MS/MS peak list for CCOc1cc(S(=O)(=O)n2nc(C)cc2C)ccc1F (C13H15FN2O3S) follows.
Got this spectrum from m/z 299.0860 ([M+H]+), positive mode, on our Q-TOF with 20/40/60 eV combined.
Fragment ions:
above 30% of base peak | 83.029 111.024 127.019 203.018
5-30% | 139.030 139.056 174.986 299.086
